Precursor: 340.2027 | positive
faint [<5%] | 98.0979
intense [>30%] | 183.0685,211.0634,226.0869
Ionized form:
[M+H]+
Anyone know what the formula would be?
C20H25N3O2
Precursor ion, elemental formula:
C20H26N3O2+
Peak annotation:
226.0869 C14H12NO2+; 211.0634 C13H9NO2+; 183.0685 C12H9NO+; 98.0979 C6H12N+
Loss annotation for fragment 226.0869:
C6H14N2
Propose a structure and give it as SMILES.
NCC1CCN(C(=O)c2ccccc2Nc2ccc(OC)cc2)CC1
Chemical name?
N-{2-[4-(aminomethyl)piperidine-1-carbonyl]phenyl}-4-methoxyaniline
Instrument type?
Bruker timsTOF Pro 2
Collision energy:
40 eV
CCS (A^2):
179.9
